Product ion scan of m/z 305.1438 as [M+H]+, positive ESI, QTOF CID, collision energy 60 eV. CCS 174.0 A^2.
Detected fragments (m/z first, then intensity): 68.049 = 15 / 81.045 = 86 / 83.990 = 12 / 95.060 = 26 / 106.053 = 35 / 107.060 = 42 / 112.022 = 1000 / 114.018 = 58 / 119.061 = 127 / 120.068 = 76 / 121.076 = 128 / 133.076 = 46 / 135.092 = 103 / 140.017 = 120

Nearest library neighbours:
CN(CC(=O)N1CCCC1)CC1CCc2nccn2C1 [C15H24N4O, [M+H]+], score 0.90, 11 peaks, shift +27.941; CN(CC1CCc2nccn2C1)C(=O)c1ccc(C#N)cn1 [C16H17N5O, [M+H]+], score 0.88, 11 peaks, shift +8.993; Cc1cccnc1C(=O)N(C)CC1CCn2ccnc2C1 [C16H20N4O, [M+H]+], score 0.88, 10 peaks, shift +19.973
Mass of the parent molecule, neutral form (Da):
304.1358
Which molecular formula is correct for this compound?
C15H20N4OS
Peak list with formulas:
140.017 C6H6NOS+; 135.092 C8H11N2+; 121.076 C7H9N2+; 119.061 C7H7N2+; 112.022 C5H6NS+
Structure, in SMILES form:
CCc1ncc(C(=O)N(C)CC2CCc3nccn3C2)s1
